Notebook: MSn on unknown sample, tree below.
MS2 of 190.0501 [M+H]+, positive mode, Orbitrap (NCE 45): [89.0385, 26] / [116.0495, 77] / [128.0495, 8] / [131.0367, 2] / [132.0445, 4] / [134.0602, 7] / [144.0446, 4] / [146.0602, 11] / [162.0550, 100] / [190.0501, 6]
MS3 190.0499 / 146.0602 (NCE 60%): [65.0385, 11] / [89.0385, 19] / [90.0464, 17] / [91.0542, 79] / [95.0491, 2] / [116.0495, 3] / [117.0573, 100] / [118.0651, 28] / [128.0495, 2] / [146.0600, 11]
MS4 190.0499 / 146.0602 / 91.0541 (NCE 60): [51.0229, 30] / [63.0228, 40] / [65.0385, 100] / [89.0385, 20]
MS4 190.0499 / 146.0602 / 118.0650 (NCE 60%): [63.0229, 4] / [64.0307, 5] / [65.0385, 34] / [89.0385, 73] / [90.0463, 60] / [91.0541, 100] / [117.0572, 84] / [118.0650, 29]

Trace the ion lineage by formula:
C10H8NO3+, minus CO2 gives C9H8NO+, minus C2HNO gives C7H7+
C10H8NO3+, minus CO2 gives C9H8NO+, minus CO gives C8H8N+
Proposed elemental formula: C10H7NO3. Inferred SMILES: c12ccccc1c(O)c(C(=O)O)nc2. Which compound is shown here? 4-hydroxyisoquinoline-3-carboxylic acid.
